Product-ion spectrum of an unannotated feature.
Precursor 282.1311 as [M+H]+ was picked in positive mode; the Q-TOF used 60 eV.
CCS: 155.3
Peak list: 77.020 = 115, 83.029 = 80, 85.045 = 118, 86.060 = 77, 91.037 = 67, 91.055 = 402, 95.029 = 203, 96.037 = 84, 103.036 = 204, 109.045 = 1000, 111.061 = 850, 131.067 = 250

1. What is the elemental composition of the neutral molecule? C12H18F3NO3
2. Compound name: 2-methyl-3-{[2-(trifluoromethyl)cyclohexyl]formamido}propanoic acid
3. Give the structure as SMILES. FC(F)(F)C1CCCCC1C(=O)NCC(C)C(=O)O
